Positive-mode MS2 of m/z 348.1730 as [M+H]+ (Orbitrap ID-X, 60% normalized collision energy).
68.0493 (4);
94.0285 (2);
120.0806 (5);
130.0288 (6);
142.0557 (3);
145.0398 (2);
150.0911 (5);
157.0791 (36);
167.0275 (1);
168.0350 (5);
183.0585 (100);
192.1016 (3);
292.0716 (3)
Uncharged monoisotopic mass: 347.1667. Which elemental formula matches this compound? C18H25N3O2S. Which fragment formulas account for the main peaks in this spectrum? 183.0585 C8H11N2OS+, 157.0791 C7H13N2S+, 130.0288 C8H4NO+. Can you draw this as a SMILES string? CC(C)(C)c1csc(NC(=O)CC2(n3cccc3)CCOCC2)n1.
